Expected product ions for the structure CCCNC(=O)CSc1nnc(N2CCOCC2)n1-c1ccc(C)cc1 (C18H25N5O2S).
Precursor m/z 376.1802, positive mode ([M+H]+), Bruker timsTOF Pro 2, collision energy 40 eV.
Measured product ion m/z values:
|| Product m/z || norm. int. ||
|| 70.029 || 26 ||
|| 86.060 || 40 ||
|| 112.076 || 39 ||
|| 114.056 || 428 ||
|| 140.082 || 36 ||
|| 168.078 || 1000 ||
|| 203.118 || 55 ||
|| 214.111 || 168 ||
|| 219.071 || 31 ||
|| 245.141 || 41 ||
|| 275.096 || 54 ||
|| 276.103 || 40 ||
|| 317.107 || 146 ||
Ion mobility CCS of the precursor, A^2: 195.4
